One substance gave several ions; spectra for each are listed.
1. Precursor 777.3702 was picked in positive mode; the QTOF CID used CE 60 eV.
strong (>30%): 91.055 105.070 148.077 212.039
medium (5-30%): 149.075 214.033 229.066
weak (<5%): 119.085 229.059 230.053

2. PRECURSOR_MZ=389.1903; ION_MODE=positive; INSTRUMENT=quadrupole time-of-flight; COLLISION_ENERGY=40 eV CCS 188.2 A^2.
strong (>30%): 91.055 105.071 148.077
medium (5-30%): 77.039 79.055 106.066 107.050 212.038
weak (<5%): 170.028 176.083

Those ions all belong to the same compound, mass 388.1815 from 777.3702 as [2M+H]+, 388.1830 from 389.1903 as [M+H]+.
Formula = C21H28N2O3S
Fragments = from the [M+H]+ precursor, 148.077 C9H10NO+; 106.066 C7H8N+; 105.071 C8H9+; 91.055 C7H7+; 79.055 C6H7+
Smiles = CC(=O)Nc1cc(S(=O)(=O)NCC(Cc2ccccc2)C(C)C)ccc1C
Name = N-{5-[(2-benzyl-3-methylbutyl)sulfamoyl]-2-methylphenyl}acetamide
